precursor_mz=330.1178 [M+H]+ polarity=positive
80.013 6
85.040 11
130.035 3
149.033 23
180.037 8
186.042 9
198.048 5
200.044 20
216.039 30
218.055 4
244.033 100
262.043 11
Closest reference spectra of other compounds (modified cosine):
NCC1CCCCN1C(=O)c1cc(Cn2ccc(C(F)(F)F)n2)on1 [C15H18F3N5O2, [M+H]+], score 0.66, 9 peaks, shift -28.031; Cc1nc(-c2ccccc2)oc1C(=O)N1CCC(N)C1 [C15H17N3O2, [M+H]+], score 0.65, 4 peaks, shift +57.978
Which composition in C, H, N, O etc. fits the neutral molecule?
C13H14F3N5O2
Main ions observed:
244.033 C9H5F3N3O2+; 216.039 C8H5F3N3O+; 149.033 C5H4F3N2+
Annotated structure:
NC1CCN(C(=O)c2cc(Cn3ccc(C(F)(F)F)n3)on2)C1
MS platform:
Bruker timsTOF Pro 2
Energy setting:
40 eV
Collision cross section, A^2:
171.6
